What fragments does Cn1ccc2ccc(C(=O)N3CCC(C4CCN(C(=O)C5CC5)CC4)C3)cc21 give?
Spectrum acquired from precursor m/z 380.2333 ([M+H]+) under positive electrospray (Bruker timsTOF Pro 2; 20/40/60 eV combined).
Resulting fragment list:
peak_mz: 103.0546; relInt: 3
peak_mz: 130.0656; relInt: 24; label: C9H8N+
peak_mz: 158.0607; relInt: 100; label: C10H8NO+
peak_mz: 181.1341; relInt: 5; label: C10H17N2O+
peak_mz: 380.2331; relInt: 13; label: C23H30N3O2+
Collision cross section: 196.3
